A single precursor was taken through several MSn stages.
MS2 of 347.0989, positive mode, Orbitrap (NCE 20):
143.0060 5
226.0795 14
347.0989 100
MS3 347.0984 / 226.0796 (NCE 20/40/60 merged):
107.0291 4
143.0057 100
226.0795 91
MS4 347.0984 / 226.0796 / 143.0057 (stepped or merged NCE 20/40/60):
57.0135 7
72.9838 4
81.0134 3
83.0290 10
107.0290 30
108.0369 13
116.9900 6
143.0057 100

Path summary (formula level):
C15H21ClFN2O2S+, minus C3H7NO2S gives C12H14ClFN+, minus C5H9N gives C7H5ClF+
Which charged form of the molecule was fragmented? [M+H]+
Anyone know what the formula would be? C15H20ClFN2O2S
SMILES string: O=S(=O)(NC1CCCN(Cc2c(F)cccc2Cl)C1)C1CC1
